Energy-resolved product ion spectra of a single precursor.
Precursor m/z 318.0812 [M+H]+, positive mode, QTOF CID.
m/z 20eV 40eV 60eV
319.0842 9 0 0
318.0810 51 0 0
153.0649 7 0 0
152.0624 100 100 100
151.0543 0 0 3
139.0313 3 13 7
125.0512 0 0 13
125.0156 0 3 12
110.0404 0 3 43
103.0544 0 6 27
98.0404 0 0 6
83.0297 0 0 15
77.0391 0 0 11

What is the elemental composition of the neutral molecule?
C16H13ClFN3O
Enter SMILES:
O=C(CCc1ccccc1Cl)Nc1nc2ccc(F)cc2[nH]1
Name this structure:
3-(2-chlorophenyl)-N-(6-fluoro-1H-1,3-benzodiazol-2-yl)propanamide
